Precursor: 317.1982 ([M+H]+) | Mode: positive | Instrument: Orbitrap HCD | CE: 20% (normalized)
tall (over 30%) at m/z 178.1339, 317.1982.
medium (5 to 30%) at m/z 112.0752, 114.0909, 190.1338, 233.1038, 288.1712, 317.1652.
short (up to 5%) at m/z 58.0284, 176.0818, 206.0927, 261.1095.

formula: C17H24N4O2
smiles: Cc1ccnc(C2CCN(C(=O)C3(C)CCC(=O)NC3)CC2)n1
